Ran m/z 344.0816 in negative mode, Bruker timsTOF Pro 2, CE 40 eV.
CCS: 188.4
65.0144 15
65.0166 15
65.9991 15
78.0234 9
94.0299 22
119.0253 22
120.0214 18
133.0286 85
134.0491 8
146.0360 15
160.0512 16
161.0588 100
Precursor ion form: [M-H]-. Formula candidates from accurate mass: C17H16ClN3O3 (+2.5 ppm), C12H16FN5O4S (-5.3 ppm), C12H13F6N3O2 (-6.7 ppm), C17H19Cl2F2N (+7.6 ppm), C21H16NO2P (-8.7 ppm); 84 CHNOPSFCl formulas within 10 ppm. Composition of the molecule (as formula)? C17H16ClN3O3. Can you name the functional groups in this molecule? carboxylic acid, amide, benzene ring, aryl chloride. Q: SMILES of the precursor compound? CC(c1ccccc1Cl)N(C(=O)c1cnc(C(=O)O)cn1)C1CC1.
